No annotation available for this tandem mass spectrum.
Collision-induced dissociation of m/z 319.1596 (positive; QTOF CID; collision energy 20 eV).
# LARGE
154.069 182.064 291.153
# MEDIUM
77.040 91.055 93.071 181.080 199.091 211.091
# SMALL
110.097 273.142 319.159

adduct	[M+H]+
formula	C16H22N4OS
smiles	C#CCCC1(CCNC(=O)Cc2nc(C(C)C)c(C)s2)N=N1
